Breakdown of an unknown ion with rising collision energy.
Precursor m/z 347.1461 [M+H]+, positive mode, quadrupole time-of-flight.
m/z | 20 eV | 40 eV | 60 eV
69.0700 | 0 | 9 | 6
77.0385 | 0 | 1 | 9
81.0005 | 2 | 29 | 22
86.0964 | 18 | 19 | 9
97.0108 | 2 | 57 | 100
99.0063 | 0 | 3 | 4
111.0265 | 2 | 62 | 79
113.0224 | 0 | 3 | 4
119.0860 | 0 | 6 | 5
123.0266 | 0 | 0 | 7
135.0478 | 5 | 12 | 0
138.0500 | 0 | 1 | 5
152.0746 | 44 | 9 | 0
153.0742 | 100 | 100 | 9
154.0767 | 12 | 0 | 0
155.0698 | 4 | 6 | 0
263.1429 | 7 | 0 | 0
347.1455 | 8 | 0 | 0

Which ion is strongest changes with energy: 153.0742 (C9H13S+) at the low end, 97.0108 (C5H5S+) at the high end.
Fragments	153.0742 C9H13S+; 152.0746 C5H14NO2S+; 135.0478 C5H11O2S+; 97.0108 C5H5S+; 86.0964 C5H12N+; 81.0005 CH5O2S+
Formula	C15H26N2O3S2
Smiles	CC(CCS(C)(=O)=O)NC(=O)NC(c1cccs1)C(C)(C)C
Name	1-[2,2-dimethyl-1-(thiophen-2-yl)propyl]-3-(4-methanesulfonylbutan-2-yl)urea
